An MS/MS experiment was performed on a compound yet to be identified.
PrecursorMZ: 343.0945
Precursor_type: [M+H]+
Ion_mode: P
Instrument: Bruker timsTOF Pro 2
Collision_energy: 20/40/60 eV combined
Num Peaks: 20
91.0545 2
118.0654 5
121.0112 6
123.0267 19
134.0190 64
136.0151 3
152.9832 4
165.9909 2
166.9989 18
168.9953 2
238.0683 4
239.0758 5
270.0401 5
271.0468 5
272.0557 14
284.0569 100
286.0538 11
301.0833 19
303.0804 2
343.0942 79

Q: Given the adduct [M+H]+, what is the neutral mass? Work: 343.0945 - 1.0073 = 342.0872 Da.
106 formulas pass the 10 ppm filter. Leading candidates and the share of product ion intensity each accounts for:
C10H11F5N6O2 +2.5 ppm, 53%
C14H15FN2O7 +2.6 ppm, 52%
C12H17F3N2O4S +3.2 ppm, 85%
C18H18N2OS2 +3.4 ppm, 82%
C10H20ClN4O5P +3.6 ppm, 50%
Coverage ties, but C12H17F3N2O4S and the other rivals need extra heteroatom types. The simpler C18H18N2OS2 is right (+3.4 ppm; RDBE 11).
Annotated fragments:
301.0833 C16H17N2S2+, loss of ketene (C2H2O)
284.0569 C16H14NS2+, loss of C2H5NO
272.0557 C15H14NS2+, loss of C3H5NO
271.0468 C15H13NS2+, loss of C3H6NO
270.0401 C15H12NS2+, loss of C3H7NO
Structural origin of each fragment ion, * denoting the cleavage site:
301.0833 *NCCc1ccc(-c2csc(-c3ccc(C)cc3)n2)s1
284.0569 *CCc1ccc(-c2csc(-c3ccc(C)cc3)n2)s1
272.0557 *Cc1ccc(-c2csc(-c3ccc(C)cc3)n2)s1
271.0468 *Cc1ccc(-c2csc(-c3ccc(C)cc3)n2)s1
Result: N-(2-{5-[2-(4-methylphenyl)-1,3-thiazol-4-yl]thiophen-2-yl}ethyl)acetamide | C18H18N2OS2 | CC(=O)NCCc1ccc(-c2csc(-c3ccc(C)cc3)n2)s1
